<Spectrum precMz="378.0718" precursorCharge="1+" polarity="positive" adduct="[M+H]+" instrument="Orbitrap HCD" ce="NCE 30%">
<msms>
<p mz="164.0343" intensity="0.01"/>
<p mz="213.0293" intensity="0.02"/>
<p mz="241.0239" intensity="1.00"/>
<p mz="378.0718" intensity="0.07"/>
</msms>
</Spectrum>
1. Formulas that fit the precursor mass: C17H13F2N3O3S (-0.1 ppm), C28H8FN (+1.2 ppm), C14H17ClF5NOS (+1.5 ppm), C14H20ClN3O3S2 (+2.8 ppm), C16H18ClF2NO3S (-5.0 ppm); 77 CHNOPSFCl formulas within 5 ppm
2. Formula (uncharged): C17H13F2N3O3S
3. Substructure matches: amide; benzene ring; pyridine; thiophene
4. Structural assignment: Cc1cc(C(F)F)nc2sc(C(=O)Nc3ccc4c(c3)OCO4)c(N)c12
